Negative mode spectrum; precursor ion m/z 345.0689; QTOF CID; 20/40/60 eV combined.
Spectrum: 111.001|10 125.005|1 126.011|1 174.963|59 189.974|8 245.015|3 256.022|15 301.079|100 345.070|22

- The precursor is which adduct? [M-H]-
- Uncharged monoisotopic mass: 346.0754
- Determine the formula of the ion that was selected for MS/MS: C14H18ClN2O4S-
- Which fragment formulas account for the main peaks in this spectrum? 301.079 C13H18ClN2O2S-; 256.022 C11H11ClNO2S-; 174.963 C6H4ClO2S-
- Can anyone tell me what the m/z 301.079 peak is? C13H18ClN2O2S-
- Neutral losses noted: CO2 (carbon dioxide) to 301.079
- Based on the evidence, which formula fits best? C14H19ClN2O4S
- What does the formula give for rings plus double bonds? 6
- Which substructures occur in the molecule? carboxylic acid; tertiary amine; sulfonamide; benzene ring; piperidine; aryl chloride
- Assigned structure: C1C(C(=O)O)CN(S(=O)(=O)c2cccc(Cl)c2)CC1N(C)C
